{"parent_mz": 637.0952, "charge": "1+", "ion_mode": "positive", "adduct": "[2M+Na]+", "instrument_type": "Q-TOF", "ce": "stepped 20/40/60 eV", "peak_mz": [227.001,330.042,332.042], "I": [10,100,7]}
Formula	C15H9N5OS
Groups	benzene ring, pyridine
Smiles	c1ccccc1-c1nnc(Sc2ccc3nccnc3n2)o1
